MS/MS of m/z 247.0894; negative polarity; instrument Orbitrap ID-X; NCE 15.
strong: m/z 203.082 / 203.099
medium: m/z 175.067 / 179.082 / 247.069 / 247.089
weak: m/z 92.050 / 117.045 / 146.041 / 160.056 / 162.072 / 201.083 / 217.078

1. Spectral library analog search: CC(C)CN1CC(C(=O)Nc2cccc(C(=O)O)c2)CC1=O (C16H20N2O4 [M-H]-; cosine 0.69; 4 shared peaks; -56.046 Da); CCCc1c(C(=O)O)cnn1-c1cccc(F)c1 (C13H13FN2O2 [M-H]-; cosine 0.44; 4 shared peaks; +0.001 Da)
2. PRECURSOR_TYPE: [M-H]-
3. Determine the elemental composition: C13H13FN2O2
